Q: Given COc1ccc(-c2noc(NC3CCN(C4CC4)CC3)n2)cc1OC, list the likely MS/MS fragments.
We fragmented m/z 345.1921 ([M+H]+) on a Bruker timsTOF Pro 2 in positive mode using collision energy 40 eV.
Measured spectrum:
30-100%: m/z 205.061 [C10H9N2O3+]; 179.082 [C9H11N2O2+]; 177.066 [C9H9N2O2+]; 167.118; 137.060 [C8H9O2+]; 124.112 [C8H14N+]
5-30%: m/z 125.071; 70.065 [C4H8N+]
